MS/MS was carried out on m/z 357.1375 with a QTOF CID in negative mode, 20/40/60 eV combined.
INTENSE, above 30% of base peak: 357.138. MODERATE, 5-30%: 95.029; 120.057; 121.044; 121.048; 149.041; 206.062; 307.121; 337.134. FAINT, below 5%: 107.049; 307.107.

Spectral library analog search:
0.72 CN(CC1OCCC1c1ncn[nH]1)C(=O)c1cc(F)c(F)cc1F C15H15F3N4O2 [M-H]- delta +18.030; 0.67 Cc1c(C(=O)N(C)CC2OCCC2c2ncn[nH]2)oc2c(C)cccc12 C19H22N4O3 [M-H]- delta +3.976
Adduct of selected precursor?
[M-H]-
Formula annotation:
C18H19FN4O3
Can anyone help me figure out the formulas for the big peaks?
337.134 C18H17N4O3-; 206.062 C11H9FNO2-; 149.041 C9H6FO-; 121.048 C8H6F-; 120.057 C6H6N3-
What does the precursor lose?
FH (hydrogen fluoride) to 337.134
Which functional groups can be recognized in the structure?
amide, benzene ring, furan, aryl fluoride
What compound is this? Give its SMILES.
Cc1c(C(=O)N(C)CC2OCCC2c2ncn[nH]2)oc2c(F)cccc12
